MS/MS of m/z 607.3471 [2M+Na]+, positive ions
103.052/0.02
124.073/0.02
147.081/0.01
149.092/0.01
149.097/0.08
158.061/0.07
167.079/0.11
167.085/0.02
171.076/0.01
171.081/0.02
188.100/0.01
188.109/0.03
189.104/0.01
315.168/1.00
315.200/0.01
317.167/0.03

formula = C16H24N2O3
precursor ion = C32H48N4NaO6+
smiles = COc1ccccc1C(C)(C)NC(=O)NCC1CCCO1
instrument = Bruker timsTOF Pro 2
collision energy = 60 eV
ccs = 239.2
